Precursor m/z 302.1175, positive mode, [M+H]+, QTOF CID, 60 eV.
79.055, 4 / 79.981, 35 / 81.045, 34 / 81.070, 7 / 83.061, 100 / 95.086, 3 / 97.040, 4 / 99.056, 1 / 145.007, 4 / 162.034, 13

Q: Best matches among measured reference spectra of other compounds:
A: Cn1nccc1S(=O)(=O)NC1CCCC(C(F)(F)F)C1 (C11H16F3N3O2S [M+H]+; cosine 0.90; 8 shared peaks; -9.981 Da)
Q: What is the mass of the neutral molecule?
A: 301.1096
Q: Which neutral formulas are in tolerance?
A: C12H19N3O4S (+2.0 ppm), C15H15F4NO (+4.1 ppm), C7H20ClN7O2S (+4.8 ppm); 42 CHNOPSFCl formulas within 10 ppm
Q: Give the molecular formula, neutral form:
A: C12H19N3O4S
Q: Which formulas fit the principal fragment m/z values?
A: 83.061 C4H7N2+, 81.045 C4H5N2+, 79.981 H2NO2S+
Q: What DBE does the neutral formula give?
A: 5
Q: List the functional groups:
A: carboxylic acid; sulfonamide; pyrazole
Q: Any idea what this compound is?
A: 2-[1-(1-methyl-1H-pyrazole-5-sulfonamido)cyclohexyl]acetic acid
Q: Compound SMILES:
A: Cn1nccc1S(=O)(=O)NC1(CC(=O)O)CCCCC1
